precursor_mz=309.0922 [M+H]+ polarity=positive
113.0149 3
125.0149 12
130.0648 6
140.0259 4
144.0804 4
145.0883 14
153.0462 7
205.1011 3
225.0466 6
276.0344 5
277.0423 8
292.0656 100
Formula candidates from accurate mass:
C16H18Cl2N2 (+0.7 ppm), C9H19F3N2O2S2 (+3.0 ppm), C11H20N2O4S2 (-5.0 ppm); 32 CHNOPSFCl formulas within 5 ppm
Which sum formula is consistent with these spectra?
C16H18Cl2N2
What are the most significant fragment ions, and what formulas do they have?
292.0656 C16H16Cl2N+, 145.0883 C10H11N+, 125.0149 C7H6Cl+
Which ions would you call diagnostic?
125.0149 = chlorobenzyl
Translate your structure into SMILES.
CC(N)(c1ccc(Cl)cc1)C(C)(N)c1ccc(Cl)cc1
MS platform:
Orbitrap ID-X
CE:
stepped or merged NCE 15/20/60
